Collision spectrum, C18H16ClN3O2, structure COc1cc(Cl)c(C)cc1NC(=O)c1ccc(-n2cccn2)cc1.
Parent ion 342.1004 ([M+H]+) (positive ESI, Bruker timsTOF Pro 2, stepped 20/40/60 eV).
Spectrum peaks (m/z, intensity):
1) m=89.0386;h=4
2) m=115.0545;h=3
3) m=116.0498;h=19
4) m=117.0469;h=6
5) m=142.0530;h=7
6) m=143.0607;h=21
7) m=171.0560;h=100
8) m=342.1002;h=3
